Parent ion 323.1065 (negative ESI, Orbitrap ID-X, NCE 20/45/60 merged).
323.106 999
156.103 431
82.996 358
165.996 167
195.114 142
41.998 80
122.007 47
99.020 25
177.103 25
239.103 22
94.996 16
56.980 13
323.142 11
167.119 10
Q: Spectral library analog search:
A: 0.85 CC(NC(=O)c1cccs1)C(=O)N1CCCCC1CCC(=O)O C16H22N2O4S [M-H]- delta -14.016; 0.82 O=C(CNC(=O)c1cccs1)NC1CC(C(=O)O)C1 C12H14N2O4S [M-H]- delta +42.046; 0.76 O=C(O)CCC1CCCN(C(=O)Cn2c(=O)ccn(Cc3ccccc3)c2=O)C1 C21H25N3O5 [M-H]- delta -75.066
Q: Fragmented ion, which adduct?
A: [M-H]-
Q: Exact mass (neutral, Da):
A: 324.1144
Q: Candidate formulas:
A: C15H20N2O4S (-1.9 ppm), C10H20F4N2O3S (+2.2 ppm), C15H17F5O2 (-3.4 ppm), C15H23ClF2OS (+3.6 ppm), C7H19ClF2N6O4 (+4.1 ppm); 29 CHNOPSFCl formulas within 5 ppm
Q: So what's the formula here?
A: C15H20N2O4S
Q: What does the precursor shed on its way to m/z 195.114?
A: C5H4O2S
Q: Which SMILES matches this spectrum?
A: O=C(O)CCC1CCCN(C(=O)CNC(=O)c2cccs2)C1
